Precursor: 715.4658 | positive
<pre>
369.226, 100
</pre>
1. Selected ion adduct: [2M+Na]+
2. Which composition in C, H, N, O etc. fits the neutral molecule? C19H30N4O2
3. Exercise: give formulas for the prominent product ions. 369.226 C19H30N4NaO2+
4. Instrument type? Bruker timsTOF Pro 2
5. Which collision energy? 40 eV
6. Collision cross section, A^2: 260.4
